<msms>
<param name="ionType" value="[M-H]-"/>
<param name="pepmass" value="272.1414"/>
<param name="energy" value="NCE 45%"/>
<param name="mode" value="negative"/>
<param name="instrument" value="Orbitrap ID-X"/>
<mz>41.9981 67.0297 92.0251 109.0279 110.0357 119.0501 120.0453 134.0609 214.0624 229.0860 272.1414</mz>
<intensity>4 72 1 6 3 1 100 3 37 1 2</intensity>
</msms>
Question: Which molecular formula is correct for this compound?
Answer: C15H19N3O2
Question: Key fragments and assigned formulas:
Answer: 214.0624 C11H8N3O2-, 109.0279 C4H3N3O-, 67.0297 C3H3N2-, 41.9981 CNO-
Question: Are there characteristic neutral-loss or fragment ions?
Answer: 41.9981 = cyanate
Question: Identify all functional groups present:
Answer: amide; benzene ring; pyrazole
Question: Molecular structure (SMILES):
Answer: CC(C)Oc1ccc(C(C)NC(=O)c2cn[nH]c2)cc1
